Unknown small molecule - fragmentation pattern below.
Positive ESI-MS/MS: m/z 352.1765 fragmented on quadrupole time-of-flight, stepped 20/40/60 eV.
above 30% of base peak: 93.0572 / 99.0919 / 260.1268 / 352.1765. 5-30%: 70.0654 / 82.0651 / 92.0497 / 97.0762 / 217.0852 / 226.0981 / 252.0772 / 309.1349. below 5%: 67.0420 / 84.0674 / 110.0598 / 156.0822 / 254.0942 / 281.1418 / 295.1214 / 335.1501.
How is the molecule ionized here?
[M+H]+
Molecular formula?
C19H21N5O2
Candidate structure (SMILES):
n1oc(C2(N)CCN(C)C2)nc1-c1ccc(OCc2cccnc2)cc1
